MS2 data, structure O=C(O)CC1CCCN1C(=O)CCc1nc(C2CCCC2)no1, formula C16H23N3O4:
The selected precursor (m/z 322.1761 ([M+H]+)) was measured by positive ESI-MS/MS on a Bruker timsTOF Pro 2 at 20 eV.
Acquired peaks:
Small (≤ 5 %): [100.0401 125.0356]
Medium (5–30 %): [130.0873 166.0807 212.0924 262.1562]
Large (> 30 %): [165.0668 193.0980 304.1659 322.1765]
